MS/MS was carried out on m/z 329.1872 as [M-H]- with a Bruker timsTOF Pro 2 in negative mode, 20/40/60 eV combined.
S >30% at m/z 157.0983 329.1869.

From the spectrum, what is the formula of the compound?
C19H26N2O3
What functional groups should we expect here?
carboxylic acid; amide; secondary amine; benzene ring; pyrrolidine
Inferred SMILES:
CC1(NCC(=O)O)CCN(C(=O)Cc2ccc3c(c2)CCCC3)C1
